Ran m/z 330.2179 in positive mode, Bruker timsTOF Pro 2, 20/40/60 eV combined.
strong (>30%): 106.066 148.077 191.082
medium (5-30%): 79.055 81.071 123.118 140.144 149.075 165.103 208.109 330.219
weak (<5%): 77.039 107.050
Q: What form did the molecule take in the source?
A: [M+H]+
Q: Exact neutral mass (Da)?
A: 329.2103
Q: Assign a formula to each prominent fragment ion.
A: 191.082 C10H11N2O2+; 165.103 C9H13N2O+; 148.077 C9H10NO+; 106.066 C7H8N+; 81.071 C6H9+
Q: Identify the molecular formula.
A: C19H27N3O2
Q: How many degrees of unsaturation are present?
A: 8
Q: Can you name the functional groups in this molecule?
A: amide; urea; benzene ring
Q: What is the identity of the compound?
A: N-[3-({[(1-{bicyclo[2.2.1]heptan-2-yl}ethyl)carbamoyl]amino}methyl)phenyl]acetamide
Q: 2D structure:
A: c1ccc(CNC(=O)NC(C)C2CC3CCC2C3)cc1NC(C)=O
